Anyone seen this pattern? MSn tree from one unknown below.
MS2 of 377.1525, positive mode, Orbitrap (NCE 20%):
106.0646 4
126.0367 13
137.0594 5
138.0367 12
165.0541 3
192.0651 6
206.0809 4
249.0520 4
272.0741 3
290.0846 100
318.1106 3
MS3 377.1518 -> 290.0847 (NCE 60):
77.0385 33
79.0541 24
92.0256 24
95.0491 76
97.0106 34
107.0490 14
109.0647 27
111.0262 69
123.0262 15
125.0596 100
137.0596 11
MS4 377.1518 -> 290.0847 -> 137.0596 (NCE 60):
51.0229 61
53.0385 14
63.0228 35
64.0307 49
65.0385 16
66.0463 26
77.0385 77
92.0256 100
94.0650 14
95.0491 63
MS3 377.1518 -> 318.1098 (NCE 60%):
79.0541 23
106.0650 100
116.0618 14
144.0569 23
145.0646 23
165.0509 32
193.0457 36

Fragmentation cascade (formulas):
C19H25N2O4S+ -(C4H9NO)-> C15H16NO3S+ -(C7H7NOS)-> C8H9O2+
1. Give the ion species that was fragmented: [M+H]+
2. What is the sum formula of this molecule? C19H24N2O4S
3. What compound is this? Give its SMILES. COc1cccc(OCC(=O)NCC(c2cccs2)N2CCOCC2)c1
